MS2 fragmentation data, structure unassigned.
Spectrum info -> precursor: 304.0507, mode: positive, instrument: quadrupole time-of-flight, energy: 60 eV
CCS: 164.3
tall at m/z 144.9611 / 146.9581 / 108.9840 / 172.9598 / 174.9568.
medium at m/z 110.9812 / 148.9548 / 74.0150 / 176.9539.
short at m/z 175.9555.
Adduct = [M+H]+
Precursor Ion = C13H16Cl2NO3+
Formula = C13H15Cl2NO3
Rdbe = 6
Groups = carboxylic acid, amide, benzene ring, aryl chloride
Smiles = C(CC(C)C)(NC(=O)c1ccc(Cl)cc1Cl)C(=O)O
Name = 2-[(2,4-dichlorophenyl)formamido]-4-methylpentanoic acid
